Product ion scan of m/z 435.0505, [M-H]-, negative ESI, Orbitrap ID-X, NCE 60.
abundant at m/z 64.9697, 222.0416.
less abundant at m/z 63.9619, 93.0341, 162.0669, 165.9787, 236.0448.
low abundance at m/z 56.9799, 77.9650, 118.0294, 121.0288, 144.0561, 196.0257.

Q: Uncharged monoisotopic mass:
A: 436.0585
Q: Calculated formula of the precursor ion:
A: C19H19N2O4S3-
Q: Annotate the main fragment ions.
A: 222.0416 C11H12NS2-, 165.9787 C7H4NS2-, 93.0341 C6H5O-, 64.9697 HO2S-, 63.9619 O2S-
Q: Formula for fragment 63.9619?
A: O2S-
Q: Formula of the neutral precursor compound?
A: C19H20N2O4S3
Q: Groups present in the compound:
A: sulfonamide; benzene ring; thiophene; thiazole
Q: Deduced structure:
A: CC(C)(C)c1csc(-c2csc(S(=O)(=O)NCc3ccc4c(c3)OCO4)c2)n1
Q: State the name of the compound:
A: N-[(2H-1,3-BENZODIOXOL-5-YL)METHYL]-4-(4-TERT-BUTYL-1,3-THIAZOL-2-YL)THIOPHENE-2-SULFONAMIDE
